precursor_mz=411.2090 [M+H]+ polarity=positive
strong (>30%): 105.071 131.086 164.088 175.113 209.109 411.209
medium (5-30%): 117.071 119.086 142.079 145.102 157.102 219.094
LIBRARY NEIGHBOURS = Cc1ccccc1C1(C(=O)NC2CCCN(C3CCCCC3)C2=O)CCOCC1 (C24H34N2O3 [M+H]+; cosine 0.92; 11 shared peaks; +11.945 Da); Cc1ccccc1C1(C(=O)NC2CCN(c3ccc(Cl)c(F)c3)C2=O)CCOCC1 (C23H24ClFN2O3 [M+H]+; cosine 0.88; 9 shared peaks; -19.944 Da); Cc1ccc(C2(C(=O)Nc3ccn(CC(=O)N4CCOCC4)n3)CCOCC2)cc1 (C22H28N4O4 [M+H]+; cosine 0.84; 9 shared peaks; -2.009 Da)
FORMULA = C24H27FN2O3
SMILES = Cc1ccccc1C1(C(=O)NC2CCCN(c3ccccc3F)C2=O)CCOCC1
INSTRUMENT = Bruker timsTOF Pro 2
COLLISION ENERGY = stepped 20/40/60 eV
CCS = 196.8
